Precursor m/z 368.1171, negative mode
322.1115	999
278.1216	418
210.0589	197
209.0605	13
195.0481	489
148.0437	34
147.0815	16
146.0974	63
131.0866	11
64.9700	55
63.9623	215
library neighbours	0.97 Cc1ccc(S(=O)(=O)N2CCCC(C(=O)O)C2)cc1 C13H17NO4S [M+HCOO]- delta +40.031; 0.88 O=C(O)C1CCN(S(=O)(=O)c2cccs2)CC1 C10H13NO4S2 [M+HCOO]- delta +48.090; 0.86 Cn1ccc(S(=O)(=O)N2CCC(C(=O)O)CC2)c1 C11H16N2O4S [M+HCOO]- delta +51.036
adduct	[M+HCOO]-
candidate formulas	C16H21NO4S (-0.7 ppm), C10H22N5O3PS (+2.5 ppm), C11H21F4NO3S (+3.3 ppm); 23 CHNOPSFCl formulas within 5 ppm
formula	C16H21NO4S
fragments	322.1115 C16H20NO4S-; 278.1216 C15H20NO2S-; 210.0589 C10H12NO2S-; 195.0481 C10H11O2S-; 148.0437 C5H10NO2S-; 64.9700 HO2S-; 63.9623 O2S-
smiles	O=C(O)C1CCN(S(=O)(=O)c2ccc3c(c2)CCCC3)CC1
instrument	Orbitrap ID-X, MSn scans merged into one pseudo-MS2
collision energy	NCE 15/20/40/60 merged
